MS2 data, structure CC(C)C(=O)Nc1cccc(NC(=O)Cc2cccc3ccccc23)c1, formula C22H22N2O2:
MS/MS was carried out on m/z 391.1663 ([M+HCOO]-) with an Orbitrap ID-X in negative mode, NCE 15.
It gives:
m/z, intensité, attribution
44.998, 0.07, 
203.082, 0.13, C11H11N2O2-
345.160, 1.00, C22H21N2O2-
